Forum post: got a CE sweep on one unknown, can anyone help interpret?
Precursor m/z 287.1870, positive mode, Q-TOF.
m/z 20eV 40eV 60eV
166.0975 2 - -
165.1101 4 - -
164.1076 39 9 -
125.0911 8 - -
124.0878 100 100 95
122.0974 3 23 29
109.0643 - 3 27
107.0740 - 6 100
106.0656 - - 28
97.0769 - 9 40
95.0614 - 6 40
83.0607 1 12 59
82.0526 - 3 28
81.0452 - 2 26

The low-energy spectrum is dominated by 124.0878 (C6H10N3+), the high-energy spectrum by 107.0740 (C7H9N+).
- So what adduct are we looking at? [M+H]+
- Peak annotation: 164.1076 C10H14NO+; 124.0878 C6H10N3+; 122.0974 C8H12N+; 107.0740 C7H9N+; 106.0656 C7H8N+; 95.0614 C5H7N2+; 83.0607 C4H7N2+; 82.0526 C4H6N2+
- Neutral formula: C16H22N4O
- Which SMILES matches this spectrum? Cc1ccc(NC(=O)CC(C)Nc2cnn(C)c2)c(C)c1
